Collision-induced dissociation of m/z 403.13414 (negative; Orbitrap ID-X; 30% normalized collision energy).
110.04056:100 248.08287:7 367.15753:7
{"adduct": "[M+Cl]-", "formula": "C20H21FN4O2", "smiles": "O=C(Nc1ccc(F)cc1)NC1CCN(C(=O)N2CCc3ccccc32)C1"}
